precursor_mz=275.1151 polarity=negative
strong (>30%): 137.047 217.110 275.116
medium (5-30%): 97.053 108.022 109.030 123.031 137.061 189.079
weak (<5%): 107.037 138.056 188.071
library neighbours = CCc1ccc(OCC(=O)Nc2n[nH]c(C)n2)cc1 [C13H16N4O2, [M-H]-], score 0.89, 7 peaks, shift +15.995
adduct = [M-H]-
candidate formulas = C13H16N4O3 (+0.5 ppm), C13H24O2S2 (+2.2 ppm), C8H19F3N4OS (-2.9 ppm), C7H18F2N4O5 (-7.8 ppm), C11H13FN8 (-8.5 ppm); 17 CHNOPSFCl formulas within 10 ppm
formula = C13H16N4O3
groups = amide; benzene ring
smiles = c1ccc(OCC)c(OCC(=O)Nc2n[nH]c(C)n2)c1
instrument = Bruker timsTOF Pro 2
collision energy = 20 eV
ccs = 165.7
